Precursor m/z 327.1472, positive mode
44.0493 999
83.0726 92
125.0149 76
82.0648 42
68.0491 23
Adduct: [M+H]+
Candidate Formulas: C16H23ClN2O3 (+0.6 ppm), C12H24F2N4S2 (-3.4 ppm), C14H27FO3S2 (+4.2 ppm); 21 CHNOPSFCl formulas within 5 ppm
Formula: C16H23ClN2O3
Smiles: COC(=O)NCCOC(c1cccc(Cl)c1)C1CCCNC1
Instrument: Orbitrap ID-X
Collision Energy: NCE 60%
